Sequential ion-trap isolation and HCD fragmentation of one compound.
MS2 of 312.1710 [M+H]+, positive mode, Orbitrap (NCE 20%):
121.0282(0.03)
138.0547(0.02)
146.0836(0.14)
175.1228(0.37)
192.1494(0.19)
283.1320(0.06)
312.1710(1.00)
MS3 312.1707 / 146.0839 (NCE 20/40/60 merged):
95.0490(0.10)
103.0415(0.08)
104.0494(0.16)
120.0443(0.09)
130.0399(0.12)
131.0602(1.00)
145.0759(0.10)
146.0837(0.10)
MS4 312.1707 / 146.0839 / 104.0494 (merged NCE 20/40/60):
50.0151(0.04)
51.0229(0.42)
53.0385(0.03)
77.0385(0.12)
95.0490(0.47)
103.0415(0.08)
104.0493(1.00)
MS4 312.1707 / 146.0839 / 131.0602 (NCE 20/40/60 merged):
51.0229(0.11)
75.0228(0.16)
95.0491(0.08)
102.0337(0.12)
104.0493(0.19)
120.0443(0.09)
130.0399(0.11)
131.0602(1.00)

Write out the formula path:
C18H22N3O2+, minus C9H12NO2 gives C9H10N2+, minus C2H4N gives C7H6N+
C18H22N3O2+, minus C9H12NO2 gives C9H10N2+, minus CH3 gives C8H7N2+
Molecular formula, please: C18H21N3O2. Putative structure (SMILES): CCN(CC)c1ccc(C=NNC(=O)c2ccc(O)cc2)cc1.
